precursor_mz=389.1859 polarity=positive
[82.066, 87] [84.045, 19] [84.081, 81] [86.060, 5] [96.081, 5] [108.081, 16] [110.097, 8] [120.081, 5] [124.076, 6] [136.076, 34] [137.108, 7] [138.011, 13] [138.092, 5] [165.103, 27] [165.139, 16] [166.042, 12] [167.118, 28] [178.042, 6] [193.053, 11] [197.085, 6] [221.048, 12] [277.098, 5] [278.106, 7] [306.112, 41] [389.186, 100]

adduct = [M+H]+
neutral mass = 388.1778
formula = C19H25ClN6O
fragments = 306.112 C14H17ClN5O+, 138.011 C7H5ClN+, 84.081 C5H10N+, 84.045 C4H6NO+, 82.066 C5H8N+
diagnostic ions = 84.081 = tetrahydropyridinium (piperidine type)
rdbe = 10
groups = amide; secondary amine; aniline nitrogen; benzene ring; piperidine; piperazine; aryl chloride
smiles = Cc1c(C(=O)N2CCN(c3ccc(Cl)cc3)CC2)nnn1C1CCNCC1
instrument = Bruker timsTOF Pro 2
collision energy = stepped 20/40/60 eV
ccs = 204.0
